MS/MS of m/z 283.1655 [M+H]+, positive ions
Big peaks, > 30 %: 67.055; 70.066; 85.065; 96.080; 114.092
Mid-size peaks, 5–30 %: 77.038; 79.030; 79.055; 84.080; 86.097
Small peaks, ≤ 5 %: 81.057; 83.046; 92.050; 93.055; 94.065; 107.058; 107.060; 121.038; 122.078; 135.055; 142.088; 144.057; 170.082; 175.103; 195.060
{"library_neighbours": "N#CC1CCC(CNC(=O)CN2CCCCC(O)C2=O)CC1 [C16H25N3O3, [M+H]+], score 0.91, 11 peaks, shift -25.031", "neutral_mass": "282.1580", "candidate_formulas": "C14H22N2O4 (+0.9 ppm), C15H23FN2S (+5.8 ppm), C12H19FN6O (-7.8 ppm); 17 CHNOPSFCl formulas within 10 ppm", "formula": "C14H22N2O4", "fragments": "114.092 C6H12NO+, 96.080 C6H10N+, 86.097 C5H12N+, 85.065 C5H9O+, 79.030 C4H3N2+, 77.038 C6H5+, 70.066 C4H8N+, 67.055 C5H7+", "rdbe": "5", "smiles": "O=C(CN1CCCCC(O)C1=O)N1CC2(CCOC2)C1", "instrument": "Bruker timsTOF Pro 2", "collision_energy": "60 eV", "ccs": "168.2"}
